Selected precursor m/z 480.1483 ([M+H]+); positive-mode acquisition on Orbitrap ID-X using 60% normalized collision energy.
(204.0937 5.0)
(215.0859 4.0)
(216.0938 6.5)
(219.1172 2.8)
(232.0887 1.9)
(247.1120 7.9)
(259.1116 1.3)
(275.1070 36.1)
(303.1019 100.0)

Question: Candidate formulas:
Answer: C26H25NO6S (+1.6 ppm), C24H27F2NO3S2 (+2.0 ppm), C27H18F5N3 (-2.2 ppm); 162 CHNOPSFCl formulas within 5 ppm
Question: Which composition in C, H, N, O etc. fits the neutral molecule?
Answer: C26H25NO6S
Question: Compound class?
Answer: Organoheterocyclic compounds / Benzofurans
Question: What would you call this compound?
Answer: EiM07-29218
Question: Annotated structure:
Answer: CSCCC(NC(=O)Cc1c(C)c2cc3c(-c4ccc(C)cc4)coc3cc2oc1=O)C(=O)O
